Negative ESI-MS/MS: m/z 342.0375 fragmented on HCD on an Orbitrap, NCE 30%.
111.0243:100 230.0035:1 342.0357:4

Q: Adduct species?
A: [M-H]-
Q: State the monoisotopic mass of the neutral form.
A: 343.0445
Q: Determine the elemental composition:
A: C15H15ClFNO3S
Q: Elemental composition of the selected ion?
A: C15H14ClFNO3S-
Q: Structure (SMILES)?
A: Cc1ccc(Cl)cc1NS(=O)(=O)CCOc1ccc(F)cc1
